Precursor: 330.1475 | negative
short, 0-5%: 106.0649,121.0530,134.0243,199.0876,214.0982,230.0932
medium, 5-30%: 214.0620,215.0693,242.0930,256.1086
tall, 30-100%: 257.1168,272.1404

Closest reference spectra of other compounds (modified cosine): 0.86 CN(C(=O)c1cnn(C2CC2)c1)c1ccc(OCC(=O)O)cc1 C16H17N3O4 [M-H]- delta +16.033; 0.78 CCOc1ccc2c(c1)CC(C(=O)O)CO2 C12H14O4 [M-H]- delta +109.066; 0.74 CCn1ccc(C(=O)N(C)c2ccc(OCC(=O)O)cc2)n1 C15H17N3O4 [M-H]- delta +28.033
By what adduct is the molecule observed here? [M-H]-
Possible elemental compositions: C14H22FN3O5 (+1.3 ppm), C15H18FN7O (-2.7 ppm), C17H21N3O4 (+4.7 ppm); 42 CHNOPSFCl formulas within 10 ppm
Give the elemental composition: C17H21N3O4
Proposed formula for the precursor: C17H20N3O4-
Assigned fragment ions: 272.1404 C15H18N3O2-; 256.1086 C14H14N3O2-; 242.0930 C13H12N3O2-
What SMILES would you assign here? CC(C)n1cc(C(=O)N(C)c2ccc(OCC(=O)O)cc2)c(C)n1
State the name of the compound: 2-{4-[N-methyl-3-methyl-1-(propan-2-yl)-1H-pyrazole-4-amido]phenoxy}acetic acid
Instrument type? Bruker timsTOF Pro 2
Which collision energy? 40 eV
Collision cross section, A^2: 179.6
